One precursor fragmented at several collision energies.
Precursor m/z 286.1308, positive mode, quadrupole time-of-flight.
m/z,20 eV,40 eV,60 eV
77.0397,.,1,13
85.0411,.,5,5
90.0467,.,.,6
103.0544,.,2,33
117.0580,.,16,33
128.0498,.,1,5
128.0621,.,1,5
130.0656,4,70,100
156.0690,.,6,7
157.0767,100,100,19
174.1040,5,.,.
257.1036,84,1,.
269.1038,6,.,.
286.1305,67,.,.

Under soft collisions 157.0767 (C10H9N2+) leads; under hard collisions 130.0656 (C9H8N+) leads.
Question: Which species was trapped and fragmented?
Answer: [M+H]+
Question: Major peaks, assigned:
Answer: 257.1036 C13H13N4O2+, 157.0767 C10H9N2+, 130.0656 C9H8N+, 117.0580 C8H7N+, 77.0397 C6H5+
Question: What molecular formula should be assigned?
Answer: C14H15N5O2
Question: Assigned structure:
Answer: O=C1NCC(C(=O)NCc2ccccc2-n2cccn2)N1
